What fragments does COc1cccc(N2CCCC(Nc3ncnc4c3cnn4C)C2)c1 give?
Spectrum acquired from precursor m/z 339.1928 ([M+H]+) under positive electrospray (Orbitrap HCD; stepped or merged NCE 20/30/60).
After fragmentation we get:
(134.060, 14)(C8H8NO+) (162.091, 18)(C10H12NO+) (174.077, 15)(C8H8N5+) (175.099, 14) (188.107, 11)(C12H14NO+) (190.123, 93)(C12H16NO+) (216.125, 100)(C11H14N5+) (339.193, 45)(C18H23N6O+)
